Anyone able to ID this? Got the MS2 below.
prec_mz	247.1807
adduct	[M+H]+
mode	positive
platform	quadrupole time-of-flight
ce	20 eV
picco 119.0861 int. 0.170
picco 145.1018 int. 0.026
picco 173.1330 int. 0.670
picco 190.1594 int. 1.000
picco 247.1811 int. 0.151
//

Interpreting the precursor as [M+H]+ gives M = 247.1807 - 1.0073, i.e. 246.1734 Da.
Accurate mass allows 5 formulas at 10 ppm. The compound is C15H22N2O (+0.9 ppm, 6 rings plus double bonds).
Can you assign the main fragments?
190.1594 C13H20N+, loss of C2H3NO
173.1330 C13H17+, loss of C2H6N2O
119.0861 C9H11+, loss of C6H12N2O
Product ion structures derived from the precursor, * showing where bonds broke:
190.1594 *N1CCCCC1c1cccc(C)c1C
173.1330 *CCCCC(*)c1cccc(C)c1C
119.0861 *C(*)c1cccc(C)c1C
What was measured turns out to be C(N)C(=O)N1CCCCC1c1cccc(C)c1C, i.e. C15H22N2O.
